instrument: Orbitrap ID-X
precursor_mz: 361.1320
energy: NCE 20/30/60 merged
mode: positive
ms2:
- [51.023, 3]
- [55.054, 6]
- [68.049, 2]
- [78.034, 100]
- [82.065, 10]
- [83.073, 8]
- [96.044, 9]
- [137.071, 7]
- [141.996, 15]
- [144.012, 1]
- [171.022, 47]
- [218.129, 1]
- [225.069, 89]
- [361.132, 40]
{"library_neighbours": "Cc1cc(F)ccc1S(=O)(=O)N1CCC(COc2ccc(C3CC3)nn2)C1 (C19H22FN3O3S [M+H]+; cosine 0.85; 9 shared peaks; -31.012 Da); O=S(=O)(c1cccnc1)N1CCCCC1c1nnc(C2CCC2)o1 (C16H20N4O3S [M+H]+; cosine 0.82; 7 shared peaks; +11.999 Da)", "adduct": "[M+H]+", "candidate_formulas": "C17H20N4O3S (-2.5 ppm), C17H17F5N2O (-3.8 ppm), C10H20N10OS2 (-4.4 ppm); 47 CHNOPSFCl formulas within 5 ppm", "formula": "C17H20N4O3S", "precursor_ion": "C17H21N4O3S+", "groups": "sulfonamide; pyridine; pyrrolidine", "smiles": "O=S(=O)(c1cccnc1)N1CCC(COc2ccc(C3CC3)nn2)C1"}
